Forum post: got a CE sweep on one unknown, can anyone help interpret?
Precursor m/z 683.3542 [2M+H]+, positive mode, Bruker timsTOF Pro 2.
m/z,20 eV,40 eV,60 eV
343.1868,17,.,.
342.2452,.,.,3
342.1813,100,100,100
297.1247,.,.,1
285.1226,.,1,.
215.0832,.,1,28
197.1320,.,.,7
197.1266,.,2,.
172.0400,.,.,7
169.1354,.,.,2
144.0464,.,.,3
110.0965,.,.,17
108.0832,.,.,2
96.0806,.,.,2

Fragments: 342.1813 C19H24N3O3+; 215.0832 C12H11N2O2+; 110.0965 C7H12N+
Formula: C19H23N3O3
Smiles: C(=O)(c1ocnc1-c1ccccc1)N1CCOC2CCN(CC)CC21
